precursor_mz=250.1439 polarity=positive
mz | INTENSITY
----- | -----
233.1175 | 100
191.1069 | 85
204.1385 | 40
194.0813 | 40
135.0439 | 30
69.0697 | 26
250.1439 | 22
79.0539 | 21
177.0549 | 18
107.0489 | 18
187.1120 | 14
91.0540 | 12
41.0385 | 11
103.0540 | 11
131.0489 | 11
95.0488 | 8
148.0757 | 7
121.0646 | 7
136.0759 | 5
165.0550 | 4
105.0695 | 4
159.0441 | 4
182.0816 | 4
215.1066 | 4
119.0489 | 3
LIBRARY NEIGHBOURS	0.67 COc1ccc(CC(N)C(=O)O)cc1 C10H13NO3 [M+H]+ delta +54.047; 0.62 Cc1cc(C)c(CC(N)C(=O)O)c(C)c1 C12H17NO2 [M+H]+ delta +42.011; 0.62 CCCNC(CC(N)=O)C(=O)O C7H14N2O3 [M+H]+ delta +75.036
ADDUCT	[M+H]+
FORMULA	C14H19NO3
FRAGMENTS	233.1175 C14H17O3+; 204.1385 C13H18NO+; 194.0813 C10H12NO3+; 191.1069 C12H15O2+; 177.0549 C10H9O3+; 135.0439 C8H7O2+; 79.0539 C6H7+; 69.0697 C5H9+
DIAGNOSTIC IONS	107.0489 = hydroxybenzyl; 91.0540 = benzyl/tropylium; 69.0697 = prenyl cation
CLASS	Amino acids, peptides, and analogues
SMILES	c1c(CC(N)C(=O)O)ccc(O)c1CC=C(C)C
NAME	3-dimethylallyl-l-tyrosine
INSTRUMENT	Orbitrap ID-X
COLLISION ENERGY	NCE 15/20/60 merged
